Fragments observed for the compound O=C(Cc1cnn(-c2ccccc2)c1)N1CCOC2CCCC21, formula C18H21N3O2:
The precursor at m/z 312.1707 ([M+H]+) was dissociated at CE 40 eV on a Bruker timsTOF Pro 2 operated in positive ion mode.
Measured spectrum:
strong (>30%): 157.0768
medium (5-30%): 128.0505 128.1076 130.0656 185.0718 312.1727
weak (<5%): 110.0968 140.0503 142.0659 156.0702
